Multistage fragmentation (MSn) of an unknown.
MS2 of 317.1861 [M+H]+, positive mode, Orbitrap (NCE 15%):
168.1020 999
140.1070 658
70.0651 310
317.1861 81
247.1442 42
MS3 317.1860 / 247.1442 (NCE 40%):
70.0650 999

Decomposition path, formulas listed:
C18H25N2O3+, minus C4H6O gives C14H19N2O2+
{"formula": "C18H24N2O3", "smiles": "c1ccc2c(c1)CC(NC(=O)C1CCCN1C(=O)CCC)CO2"}
